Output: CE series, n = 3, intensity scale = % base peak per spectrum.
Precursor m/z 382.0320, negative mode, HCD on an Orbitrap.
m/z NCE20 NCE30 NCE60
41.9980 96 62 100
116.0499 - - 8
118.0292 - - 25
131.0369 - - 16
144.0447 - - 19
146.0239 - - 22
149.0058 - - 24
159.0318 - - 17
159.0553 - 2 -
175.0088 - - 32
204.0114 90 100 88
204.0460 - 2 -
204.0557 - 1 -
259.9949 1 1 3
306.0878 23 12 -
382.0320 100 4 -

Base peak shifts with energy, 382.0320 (C18H12N3O3S2-) first, then 41.9980 (CNO-) at the top of the ramp.
Question: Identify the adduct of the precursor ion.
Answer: [M-H]-
Question: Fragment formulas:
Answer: 146.0239 C8H4NO2-, 131.0369 C8H5NO-, 118.0292 C7H4NO-, 41.9980 CNO-
Question: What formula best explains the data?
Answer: C18H13N3O3S2
Question: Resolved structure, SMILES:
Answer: N1c2c(sc(=S)n2-c2ccccc2)C(=O)NC1c1ccc2c(c1)OCO2
